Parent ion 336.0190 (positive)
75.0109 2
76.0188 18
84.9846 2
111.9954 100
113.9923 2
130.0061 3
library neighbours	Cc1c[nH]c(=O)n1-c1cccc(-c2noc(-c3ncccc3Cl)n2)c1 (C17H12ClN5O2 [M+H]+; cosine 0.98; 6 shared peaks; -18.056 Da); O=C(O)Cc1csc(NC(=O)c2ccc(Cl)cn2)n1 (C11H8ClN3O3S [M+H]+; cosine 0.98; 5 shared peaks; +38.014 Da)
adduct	[M+H]+
neutral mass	335.0107
formula	C12H9ClF3N3OS
groups	amide; pyridine; thiazole; trifluoromethyl; aryl chloride
smiles	Cc1csc(N(CC(F)(F)F)C(=O)c2cc(Cl)ccn2)n1
name	4-chloro-N-(4-methyl-1,3-thiazol-2-yl)-N-(2,2,2-trifluoroethyl)pyridine-2-carboxamide
instrument	Bruker timsTOF Pro 2
collision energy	60 eV
ccs	165.2
